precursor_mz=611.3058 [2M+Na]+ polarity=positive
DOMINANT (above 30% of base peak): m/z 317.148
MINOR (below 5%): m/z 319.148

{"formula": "C15H22N2O4", "instrument": "Bruker timsTOF Pro 2", "collision_energy": "20 eV", "ccs": "233.5"}
